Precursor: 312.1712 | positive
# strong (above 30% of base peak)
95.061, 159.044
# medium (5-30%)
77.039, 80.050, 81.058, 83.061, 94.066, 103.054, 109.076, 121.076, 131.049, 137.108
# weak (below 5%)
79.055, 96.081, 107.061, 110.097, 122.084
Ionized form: [M+H]+. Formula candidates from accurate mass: C18H21N3O2 (+1.8 ppm), C14H27ClFNO3 (-7.8 ppm), C11H26FN5S2 (+8.2 ppm); 26 CHNOPSFCl formulas within 10 ppm. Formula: C18H21N3O2. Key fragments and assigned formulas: 159.044 C10H7O2+, 131.049 C9H7O+, 95.061 C5H7N2+. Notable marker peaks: 77.039 = phenyl. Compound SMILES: Cc1cccc2c(C(=O)NC(c3cnn(C)c3)C(C)C)coc12. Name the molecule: 7-methyl-N-[2-methyl-1-(1-methyl-1H-pyrazol-4-yl)propyl]-1-benzofuran-3-carboxamide. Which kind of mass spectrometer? Bruker timsTOF Pro 2. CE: 60 eV. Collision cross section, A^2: 185.4.
